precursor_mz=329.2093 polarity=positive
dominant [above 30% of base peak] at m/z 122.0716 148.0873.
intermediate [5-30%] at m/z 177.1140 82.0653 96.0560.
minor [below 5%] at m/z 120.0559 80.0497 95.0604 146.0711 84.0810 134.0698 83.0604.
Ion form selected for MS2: [M+H]+. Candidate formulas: C17H24N6O (+2.6 ppm), C19H30F2S (-4.9 ppm), C10H29N6O4P (+9.9 ppm); 25 CHNOPSFCl formulas within 10 ppm. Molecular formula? C17H24N6O. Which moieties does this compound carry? tertiary amine; piperazine; pyrazole. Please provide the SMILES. C1CC(CN2CCN(c3cccnn3)CC2)C(c2ccnn2C)O1. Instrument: Bruker timsTOF Pro 2. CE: 40 eV. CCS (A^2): 171.1.
